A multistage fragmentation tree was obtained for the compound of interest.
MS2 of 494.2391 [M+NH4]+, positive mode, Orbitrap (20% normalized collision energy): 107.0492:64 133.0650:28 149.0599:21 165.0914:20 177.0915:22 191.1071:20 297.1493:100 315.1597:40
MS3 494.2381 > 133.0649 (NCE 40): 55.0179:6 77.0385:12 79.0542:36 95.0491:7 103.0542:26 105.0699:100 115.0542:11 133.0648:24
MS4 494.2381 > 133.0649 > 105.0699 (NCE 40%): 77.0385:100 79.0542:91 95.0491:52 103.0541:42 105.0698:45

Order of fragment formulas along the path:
C25H36NO9+ -(C16H27NO8)-> C9H9O+ -(CO)-> C8H9+
1. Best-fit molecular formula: C25H32O9
2. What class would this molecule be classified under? Diarylheptanoids / Linear diarylheptanoids
3. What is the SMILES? O=C(CCc1ccc(O)cc1)CC(CCc1ccc(O)cc1)OC1OC(CO)C(O)C(O)C1O
4. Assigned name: 1,7-bis(4-hydroxyphenyl)-5-[(2R,3R,4S,5S,6R)-3,4,5-trihydroxy-6-(hydroxymethyl)oxan-2-yl]oxyheptan-3-one
5. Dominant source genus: Betula
